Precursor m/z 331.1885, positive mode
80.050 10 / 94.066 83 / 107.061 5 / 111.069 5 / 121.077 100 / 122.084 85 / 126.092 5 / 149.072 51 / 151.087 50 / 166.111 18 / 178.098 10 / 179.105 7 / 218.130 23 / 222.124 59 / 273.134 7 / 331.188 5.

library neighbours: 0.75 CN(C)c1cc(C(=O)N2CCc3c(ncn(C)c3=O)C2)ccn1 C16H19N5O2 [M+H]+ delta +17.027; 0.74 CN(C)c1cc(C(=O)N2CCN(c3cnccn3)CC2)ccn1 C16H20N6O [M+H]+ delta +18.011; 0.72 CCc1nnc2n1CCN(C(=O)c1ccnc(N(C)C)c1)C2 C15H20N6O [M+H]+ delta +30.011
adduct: [M+H]+
formula: C16H22N6O2
fragments: 222.124 C11H16N3O2+, 218.130 C12H16N3O+, 178.098 C9H12N3O+, 151.087 C8H11N2O+, 149.072 C8H9N2O+, 122.084 C7H10N2+, 121.077 C7H9N2+, 80.050 C5H6N+
groups: amide; methoxy; pyridine; pyrrolidine
smiles: COC1CN(C(=O)c2ccnc(N(C)C)c2)CC1c1cn(C)nn1
instrument: Bruker timsTOF Pro 2
collision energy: 40 eV
ccs: 180.2
